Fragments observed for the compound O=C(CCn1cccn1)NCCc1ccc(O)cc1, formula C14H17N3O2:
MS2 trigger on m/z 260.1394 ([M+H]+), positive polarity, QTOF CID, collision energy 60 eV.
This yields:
DOMINANT [>30%]: m/z 77.0393 [C6H5+],91.0550 [C7H7+],103.0547 [C8H7+]
INTERMEDIATE [5-30%]: m/z 69.0454 [C3H5N2+],93.0705 [C7H9+],121.0653 [C8H9O+]
MINOR [<5%]: m/z 102.0470 [C8H6+]
